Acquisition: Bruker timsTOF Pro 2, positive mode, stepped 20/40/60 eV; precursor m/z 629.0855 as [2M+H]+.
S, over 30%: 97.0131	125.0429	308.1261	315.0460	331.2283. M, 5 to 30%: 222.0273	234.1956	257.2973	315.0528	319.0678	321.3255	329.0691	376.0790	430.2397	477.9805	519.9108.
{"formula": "C12H14N2O4S2", "precursor_ion": "C24H29N4O8S4+", "fragments": "315.0460 C12H15N2O4S2+; 125.0429 C7H9S+", "groups": "amide; sulfonamide; furan; thiophene", "smiles": "CCC(NC(=O)c1coc(S(N)(=O)=O)c1)c1cccs1"}
